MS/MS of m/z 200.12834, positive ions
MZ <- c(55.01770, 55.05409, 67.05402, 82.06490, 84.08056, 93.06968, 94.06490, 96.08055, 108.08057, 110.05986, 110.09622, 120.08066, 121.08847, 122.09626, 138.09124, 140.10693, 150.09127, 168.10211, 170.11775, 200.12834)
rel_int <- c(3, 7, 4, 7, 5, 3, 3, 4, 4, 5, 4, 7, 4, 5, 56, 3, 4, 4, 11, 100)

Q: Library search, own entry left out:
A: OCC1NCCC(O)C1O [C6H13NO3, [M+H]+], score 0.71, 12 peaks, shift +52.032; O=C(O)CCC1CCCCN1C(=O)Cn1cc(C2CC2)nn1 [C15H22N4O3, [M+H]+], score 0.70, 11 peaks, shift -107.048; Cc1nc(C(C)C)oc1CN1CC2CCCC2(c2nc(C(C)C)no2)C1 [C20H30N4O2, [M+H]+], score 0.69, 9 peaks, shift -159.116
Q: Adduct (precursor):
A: [M+H]+
Q: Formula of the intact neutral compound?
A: C10H17NO3
Q: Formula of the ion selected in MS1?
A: C10H18NO3+
Q: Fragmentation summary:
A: 170.11775 C9H16NO2+; 138.09124 C8H12NO+; 120.08066 C8H10N+; 82.06490 C5H8N+; 55.05409 C4H7+
Q: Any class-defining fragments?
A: 84.08056 = tetrahydropyridinium (piperidine type)
Q: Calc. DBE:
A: 3
Q: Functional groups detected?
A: ketone; alcohol; methoxy; tertiary amine; piperidine
Q: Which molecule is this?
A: 2-(Hydroxymethyl)-2-(methoxymethyl)-1-azabicyclo(2.2.2)octan-3-one
Q: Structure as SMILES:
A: COCC1(CO)C(=O)C2CCN1CC2
Q: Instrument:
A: Orbitrap ID-X
Q: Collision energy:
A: NCE 20/45/60 merged
